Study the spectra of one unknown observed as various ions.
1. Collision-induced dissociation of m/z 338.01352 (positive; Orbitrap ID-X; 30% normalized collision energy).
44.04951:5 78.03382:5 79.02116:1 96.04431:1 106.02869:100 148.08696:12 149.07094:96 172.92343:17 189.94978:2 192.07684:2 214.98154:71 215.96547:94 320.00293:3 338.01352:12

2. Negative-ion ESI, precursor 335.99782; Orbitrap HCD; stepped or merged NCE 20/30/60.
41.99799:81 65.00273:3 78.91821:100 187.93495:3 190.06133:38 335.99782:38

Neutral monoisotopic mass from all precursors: 337.0062 from 338.01352 as [M+H]+, 337.0051 from 335.99782 as [M-H]-.
Formula	C13H12BrN3O3
Fragments	from the [M+H]+ precursor, 215.96547 C7H7BrNO2+, 214.98154 C7H8BrN2O+, 172.92343 C5H2BrO2+, 149.07094 C8H9N2O+, 106.02869 C6H4NO+
Smiles	O=C(NCCNC(=O)c1ccc(Br)o1)c1cccnc1
